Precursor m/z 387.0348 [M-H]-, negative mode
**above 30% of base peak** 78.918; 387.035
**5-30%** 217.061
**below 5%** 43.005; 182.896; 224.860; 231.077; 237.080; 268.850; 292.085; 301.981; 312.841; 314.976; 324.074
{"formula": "C18H17BrN2O3", "precursor_ion": "C18H16BrN2O3-", "fragments": "292.085 C17H12N2O3-, 217.061 C11H9N2O3-, 78.918 Br-", "smiles": "COc1cc(NC(=O)c2cccc(Br)c2)ccc1N1CCCC1=O", "instrument": "Orbitrap ID-X", "collision_energy": "NCE 20/45/60 merged"}
